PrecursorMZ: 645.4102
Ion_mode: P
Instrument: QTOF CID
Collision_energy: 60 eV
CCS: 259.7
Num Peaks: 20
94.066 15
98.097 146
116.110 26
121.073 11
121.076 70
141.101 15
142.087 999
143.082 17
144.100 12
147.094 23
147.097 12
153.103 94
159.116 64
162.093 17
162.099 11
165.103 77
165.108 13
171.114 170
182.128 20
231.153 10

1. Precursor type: [2M+H]+
2. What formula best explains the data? C16H26N4O3
3. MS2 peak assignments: 171.114 C8H15N2O2+, 165.103 C9H13N2O+, 153.103 C8H13N2O+, 142.087 C7H12NO2+, 98.097 C6H12N+
4. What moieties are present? alcohol; urea; pyrrolidine; pyrazole
5. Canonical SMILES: C(=O)(NCC1CCCOC1c1cn[nH]c1)N1CCCC1C(C)O
